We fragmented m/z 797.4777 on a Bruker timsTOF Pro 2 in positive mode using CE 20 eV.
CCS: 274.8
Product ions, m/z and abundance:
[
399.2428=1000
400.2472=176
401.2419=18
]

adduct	[2M+H]+
formula	C19H34N4O3S
precursor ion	C38H69N8O6S2+
